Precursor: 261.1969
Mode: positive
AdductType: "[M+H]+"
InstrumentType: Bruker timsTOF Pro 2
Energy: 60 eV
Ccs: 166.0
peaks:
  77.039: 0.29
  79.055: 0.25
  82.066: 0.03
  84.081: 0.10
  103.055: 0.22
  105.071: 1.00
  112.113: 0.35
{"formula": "C16H24N2O", "smiles": "Cc1ccc(CC(=O)NCC2(C)CCNCC2)cc1", "name": "2-(4-methylphenyl)-N-[(4-methylpiperidin-4-yl)methyl]acetamide"}
